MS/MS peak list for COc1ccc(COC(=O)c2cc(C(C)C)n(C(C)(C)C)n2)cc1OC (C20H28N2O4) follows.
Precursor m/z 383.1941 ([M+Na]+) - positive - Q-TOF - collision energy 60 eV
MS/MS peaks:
large (above 30% of base peak):
107.0495 [C7H7O+],151.0759 [C9H11O2+]
medium (5-30%):
90.0467 [C7H6+],91.0544 [C7H7+],106.0415 [C7H6O+],108.0568 [C7H8O+],135.0443 [C8H7O2+],136.0519 [C8H8O2+]
Collision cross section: 205.9
